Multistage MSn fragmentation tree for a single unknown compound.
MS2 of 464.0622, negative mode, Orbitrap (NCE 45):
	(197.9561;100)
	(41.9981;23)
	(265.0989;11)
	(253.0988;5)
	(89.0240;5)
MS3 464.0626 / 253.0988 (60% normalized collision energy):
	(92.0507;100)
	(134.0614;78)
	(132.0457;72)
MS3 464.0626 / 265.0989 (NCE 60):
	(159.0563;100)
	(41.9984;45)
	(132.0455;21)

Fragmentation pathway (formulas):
C23H19BrN3O3-, minus C8H6BrNO gives C15H13N2O2-
C23H19BrN3O3-, minus C7H6BrNO gives C16H13N2O2-
- Which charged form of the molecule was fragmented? [M-H]-
- Formula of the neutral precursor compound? C23H20BrN3O3
- Tentative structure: O=C(NCc1ccc(NC(=O)c2cc3c([nH]c2=O)CCC3)cc1)c1ccc(Br)cc1
